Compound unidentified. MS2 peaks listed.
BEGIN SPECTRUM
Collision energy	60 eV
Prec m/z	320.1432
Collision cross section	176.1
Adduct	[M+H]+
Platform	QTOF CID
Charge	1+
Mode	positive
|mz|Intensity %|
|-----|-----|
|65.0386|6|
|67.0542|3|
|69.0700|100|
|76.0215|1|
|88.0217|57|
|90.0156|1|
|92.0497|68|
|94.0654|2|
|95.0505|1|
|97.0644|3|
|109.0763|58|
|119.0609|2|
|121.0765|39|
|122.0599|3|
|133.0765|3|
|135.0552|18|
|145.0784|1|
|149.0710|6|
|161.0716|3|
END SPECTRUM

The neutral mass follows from [M+H]+ as 320.1432 - 1.0073 = 319.1359 Da.
Of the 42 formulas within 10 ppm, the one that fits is C16H21N3O2S (+1.5 ppm, RDBE 8).
Fragment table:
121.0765 C7H9N2+, loss of C9H13NO2S
109.0763 C6H9N2+, loss of C10H13NO2S
92.0497 C6H6N+, loss of C10H16N2O2S
88.0217 C3H6NS+, loss of C13H16N2O2
69.0700 C5H9+, loss of C11H13N3O2S
Answer: 3-cyclopentanecarbonyl-N-(6-methylpyridin-2-yl)-1,3-thiazolidine-4-carboxamide; C16H21N3O2S; Cc1cccc(NC(=O)C2CSCN2C(=O)C2CCCC2)n1
Stereo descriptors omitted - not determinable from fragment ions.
